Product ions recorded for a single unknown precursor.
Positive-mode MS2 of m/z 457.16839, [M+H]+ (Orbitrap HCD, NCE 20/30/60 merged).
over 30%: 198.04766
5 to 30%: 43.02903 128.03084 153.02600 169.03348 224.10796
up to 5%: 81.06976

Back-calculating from [M+H]+, 457.16839 - 1.0073 yields a neutral mass of 456.1611 Da.
Taking C23H22F2N4O4 from the 135 candidates at 5 ppm (+0.4 ppm error, RDBE 14).
The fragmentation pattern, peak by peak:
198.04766 C8H6F2N3O+, loss of C15H17NO3
128.03084 C6H4F2N+, loss of C17H19N3O4
81.06976 C6H9+, loss of C17H14F2N4O4
43.02903 CH3N2+, loss of C22H20F2N2O4
Taken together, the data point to O=C(O)CC1CCC(c2ccc(NC(=O)c3nnc(Nc4ccc(F)c(F)c4)o3)cc2)CC1 (C23H22F2N4O4).
